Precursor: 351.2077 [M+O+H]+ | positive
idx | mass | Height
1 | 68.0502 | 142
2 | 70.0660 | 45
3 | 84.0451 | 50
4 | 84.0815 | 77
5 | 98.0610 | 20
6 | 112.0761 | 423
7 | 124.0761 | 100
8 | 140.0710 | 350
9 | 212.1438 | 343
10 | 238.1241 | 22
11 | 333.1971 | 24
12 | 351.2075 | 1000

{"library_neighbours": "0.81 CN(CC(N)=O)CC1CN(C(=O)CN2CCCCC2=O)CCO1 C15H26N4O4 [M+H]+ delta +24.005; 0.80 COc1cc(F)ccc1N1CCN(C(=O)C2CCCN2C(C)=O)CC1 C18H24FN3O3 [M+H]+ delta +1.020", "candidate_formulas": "C22H26N2O (+3.0 ppm), C11H26N8O4 (-6.6 ppm), C17H26F4N2 (+6.9 ppm); 18 CHNOPSFCl formulas within 10 ppm", "formula": "C22H26N2O", "diagnostic_ions": "84.0815 = tetrahydropyridinium (piperidine type), 70.0660 = pyrrolinium (proline/pyrrolidine immonium)", "smiles": "O=C(C1CC2CCC1N2)N1CCC(c2cccc3ccccc23)CC1", "instrument": "Bruker timsTOF Pro 2", "collision_energy": "20/40/60 eV combined", "ccs": "194.5"}
